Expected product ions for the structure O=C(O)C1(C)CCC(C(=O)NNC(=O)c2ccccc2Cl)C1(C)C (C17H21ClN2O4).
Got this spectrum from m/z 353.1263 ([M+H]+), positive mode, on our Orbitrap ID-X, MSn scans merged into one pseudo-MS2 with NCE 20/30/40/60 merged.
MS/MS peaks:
STRONG (over 30%) at m/z 171.0318 [C7H8ClN2O+], 109.1010 [C8H13+].
MEDIUM (5 to 30%) at m/z 59.0239 [CH3N2O+], 155.1062 [C9H15O2+], 138.9944 [C7H4ClO+], 67.0541 [C5H7+], 98.9995, 75.0228 [C6H3+], 139.0056 [C6H4ClN2+], 90.0338 [C6H4N+], 126.0104 [C6H5ClN+], 137.0958 [C9H13O+], 129.0100.
WEAK (up to 5%) at m/z 81.0697 [C6H9+], 55.0542 [C4H7+], 41.0386 [C3H5+], 79.0541 [C6H7+], 110.9995 [C6H4Cl+], 153.0213 [C7H6ClN2+], 183.1012 [C10H15O3+].
